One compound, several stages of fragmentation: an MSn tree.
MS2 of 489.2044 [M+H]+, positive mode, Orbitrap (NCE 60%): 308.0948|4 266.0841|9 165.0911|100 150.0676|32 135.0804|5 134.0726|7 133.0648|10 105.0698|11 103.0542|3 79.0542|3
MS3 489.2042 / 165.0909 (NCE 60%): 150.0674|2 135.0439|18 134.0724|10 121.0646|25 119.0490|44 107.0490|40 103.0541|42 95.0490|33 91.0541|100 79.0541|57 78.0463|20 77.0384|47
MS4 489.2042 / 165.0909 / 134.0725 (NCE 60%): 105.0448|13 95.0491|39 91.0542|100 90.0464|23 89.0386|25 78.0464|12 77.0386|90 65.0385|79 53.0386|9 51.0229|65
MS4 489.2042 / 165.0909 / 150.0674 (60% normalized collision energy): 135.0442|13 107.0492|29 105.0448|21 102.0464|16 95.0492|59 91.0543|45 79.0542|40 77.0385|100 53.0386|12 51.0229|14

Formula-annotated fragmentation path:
C26H26FN6O3+, minus C16H13FN6O gives C10H13O2+, minus CH3O gives C9H10O+
C26H26FN6O3+, minus C16H13FN6O gives C10H13O2+, minus CH3 gives C9H10O2+
- Molecular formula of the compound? C26H25FN6O3
- Best-matching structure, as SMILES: COc1ccc(C(C)NC(=O)CCc2nnc3c4cc(-c5ccc(F)cc5)nn4ccn23)cc1OC
